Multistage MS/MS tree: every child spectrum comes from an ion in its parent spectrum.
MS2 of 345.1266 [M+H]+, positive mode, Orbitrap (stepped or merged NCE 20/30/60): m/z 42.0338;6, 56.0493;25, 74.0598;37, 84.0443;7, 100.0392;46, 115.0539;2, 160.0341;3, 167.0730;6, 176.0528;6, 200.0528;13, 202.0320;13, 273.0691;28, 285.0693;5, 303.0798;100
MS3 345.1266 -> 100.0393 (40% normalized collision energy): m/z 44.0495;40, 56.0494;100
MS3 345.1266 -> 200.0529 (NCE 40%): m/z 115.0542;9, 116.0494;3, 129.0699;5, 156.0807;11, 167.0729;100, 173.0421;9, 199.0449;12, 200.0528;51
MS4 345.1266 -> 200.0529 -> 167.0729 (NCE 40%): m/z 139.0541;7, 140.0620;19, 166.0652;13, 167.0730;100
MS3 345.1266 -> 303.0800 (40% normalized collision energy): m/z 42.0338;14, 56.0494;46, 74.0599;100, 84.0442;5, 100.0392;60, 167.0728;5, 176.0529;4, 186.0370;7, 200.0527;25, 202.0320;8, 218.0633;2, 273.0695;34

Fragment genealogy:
C18H21N2O3S+ -(C14H15NOS)-> C4H6NO2+
C18H21N2O3S+ -(C6H11NO3)-> C12H10NS+ -(HS)-> C12H9N+
C18H21N2O3S+ -(C3H6)-> C15H15N2O3S+
{"formula": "C18H20N2O3S", "smiles": "CC(C)OCC1C(=O)N(c2cccc(-c3cccs3)c2)C(=O)N1C"}
